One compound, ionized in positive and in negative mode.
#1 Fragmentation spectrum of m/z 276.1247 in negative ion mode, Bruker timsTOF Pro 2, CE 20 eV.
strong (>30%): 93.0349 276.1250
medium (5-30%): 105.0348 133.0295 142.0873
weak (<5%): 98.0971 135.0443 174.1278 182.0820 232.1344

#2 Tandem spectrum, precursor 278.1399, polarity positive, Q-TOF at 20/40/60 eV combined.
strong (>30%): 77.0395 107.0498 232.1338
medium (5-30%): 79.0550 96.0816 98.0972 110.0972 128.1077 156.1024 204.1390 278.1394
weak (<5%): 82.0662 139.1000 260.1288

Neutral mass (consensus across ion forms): 277.1320 from 276.1247 as [M-H]-; 277.1326 from 278.1399 as [M+H]+
Top-ranked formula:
C15H19NO4
Assigned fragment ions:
from the [M-H]- precursor, 182.0820 C9H12NO3-; 142.0873 C7H12NO2-; 133.0295 C8H5O2-; 105.0348 C7H5O-; 93.0349 C6H5O-
Candidate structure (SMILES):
CC1CCCN(C(=O)COc2ccccc2)C1C(=O)O
